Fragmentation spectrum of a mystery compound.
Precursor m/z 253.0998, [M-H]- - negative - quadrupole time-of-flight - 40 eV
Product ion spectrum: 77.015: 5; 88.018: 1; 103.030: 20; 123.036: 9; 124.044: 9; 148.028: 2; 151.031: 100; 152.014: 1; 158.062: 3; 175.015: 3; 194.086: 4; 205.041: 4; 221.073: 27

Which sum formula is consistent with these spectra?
C12H15FN2O3
Report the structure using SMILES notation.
CC(C)C(=O)Nc1ccc(NC(=O)OC)c(F)c1
